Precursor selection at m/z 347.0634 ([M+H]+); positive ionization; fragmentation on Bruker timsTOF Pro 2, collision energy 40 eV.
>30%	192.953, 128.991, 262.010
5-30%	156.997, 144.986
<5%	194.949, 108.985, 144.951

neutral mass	346.0554
precursor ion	C14H17ClFN2O3S+
fragments	262.010 C10H10ClFNO2S+, 192.953 C6H3ClFO2S+, 128.991 C6H3ClF+
formula	C14H16ClFN2O3S
rdbe	7
groups	amide; sulfonamide; benzene ring; pyrrolidine; aryl fluoride; aryl chloride
smiles	O=C(NC1CC1)C1CCCN1S(=O)(=O)c1cc(Cl)ccc1F
